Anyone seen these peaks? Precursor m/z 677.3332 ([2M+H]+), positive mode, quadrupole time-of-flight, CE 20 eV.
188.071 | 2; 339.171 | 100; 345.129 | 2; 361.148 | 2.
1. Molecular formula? C20H22N2O3
2. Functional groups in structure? amide; methoxy; benzene ring
3. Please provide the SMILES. COc1ccc(CCNC(=O)c2ccc3c(c2)CCN3C(C)=O)cc1
